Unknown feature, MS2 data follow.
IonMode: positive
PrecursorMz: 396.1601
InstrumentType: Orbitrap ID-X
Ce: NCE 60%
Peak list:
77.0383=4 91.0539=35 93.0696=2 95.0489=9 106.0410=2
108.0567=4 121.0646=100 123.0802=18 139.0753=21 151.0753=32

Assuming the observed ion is [M+H]+, M is 396.1601 - 1.0073 = 395.1528 Da.
Only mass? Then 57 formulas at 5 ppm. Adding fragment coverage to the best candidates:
C13H20F3N7O4 -0.2 ppm, 100%
C23H22FNO4 -1.2 ppm, 100%
C11H25N9O3S2 +1.6 ppm, 100%
C26H21NO3 +1.7 ppm, 100%
C14H25N3O10 -3.0 ppm, 100%
Both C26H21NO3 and C23H22FNO4 rationalize the MS/MS pattern to the same extent, and the correct formula is C23H22FNO4 (-1.2 ppm, RDBE 13).
Going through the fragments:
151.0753 C9H11O2+, loss of C14H12FNO2
139.0753 C8H11O2+, loss of C15H12FNO2
123.0802 C8H11O+, loss of C15H12FNO3
121.0646 C8H9O+, loss of C15H14FNO3
108.0567 C7H8O+, loss of C16H15FNO3
95.0489 C6H7O+, loss of C17H16FNO3
91.0539 C7H7+, loss of C16H16FNO4; benzyl/tropylium
Likely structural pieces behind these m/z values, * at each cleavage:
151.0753 *Cc1cc(OC)ccc1OC
139.0753 *c1cc(OC)ccc1OC
95.0489 *Oc1ccccc1
Everything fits COc1ccc(OC)c(CN(C(C)=O)c2cc(F)ccc2Oc2ccccc2)c1, a C23H22FNO4 molecule.
